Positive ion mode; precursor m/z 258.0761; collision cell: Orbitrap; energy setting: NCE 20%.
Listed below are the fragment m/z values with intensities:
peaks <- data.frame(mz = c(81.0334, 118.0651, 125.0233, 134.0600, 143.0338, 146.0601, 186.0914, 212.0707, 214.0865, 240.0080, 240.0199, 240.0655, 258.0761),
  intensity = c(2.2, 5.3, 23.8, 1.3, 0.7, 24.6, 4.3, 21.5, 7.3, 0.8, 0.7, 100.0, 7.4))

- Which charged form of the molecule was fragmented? [M+H]+
- What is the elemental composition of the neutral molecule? C14H11NO4
- Enter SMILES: O=C(O)c1occc1CN1C(=O)Cc2ccccc21
